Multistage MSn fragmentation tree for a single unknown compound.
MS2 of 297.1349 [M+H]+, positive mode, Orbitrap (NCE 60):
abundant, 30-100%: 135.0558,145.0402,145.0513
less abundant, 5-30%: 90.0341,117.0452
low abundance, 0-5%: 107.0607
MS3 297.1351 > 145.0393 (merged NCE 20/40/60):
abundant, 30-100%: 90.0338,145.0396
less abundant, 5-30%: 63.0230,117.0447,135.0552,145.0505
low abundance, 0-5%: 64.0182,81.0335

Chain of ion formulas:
C16H17N4O2+ -(C8H12N2O)-> C8H5N2O+
Provide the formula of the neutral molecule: C16H16N4O2. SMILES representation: Cc1cc(C2CCCN2C(=O)c2ccc3[nH]ncc3c2)no1.
